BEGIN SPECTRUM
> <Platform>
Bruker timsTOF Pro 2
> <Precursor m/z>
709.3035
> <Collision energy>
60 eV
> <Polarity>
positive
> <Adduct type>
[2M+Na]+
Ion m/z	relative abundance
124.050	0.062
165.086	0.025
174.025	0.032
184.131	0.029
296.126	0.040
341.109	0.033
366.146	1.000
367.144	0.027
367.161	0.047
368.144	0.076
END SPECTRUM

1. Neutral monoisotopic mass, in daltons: 343.1566
2. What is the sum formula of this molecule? C15H25N3O4S
3. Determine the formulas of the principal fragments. 366.146 C15H25N3NaO4S+
4. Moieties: ester, sulfonamide, piperidine, pyrazole
5. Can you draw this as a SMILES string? CCOC(=O)C1CCC(C)N(S(=O)(=O)c2cnn(C)c2C)C1C
6. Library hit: rac-ethyl (2R,3R,6S)-1-[(1,5-dimethyl-1H-pyrazol-4-yl)sulfonyl]-2,6-dimethylpiperidine-3-carboxylate
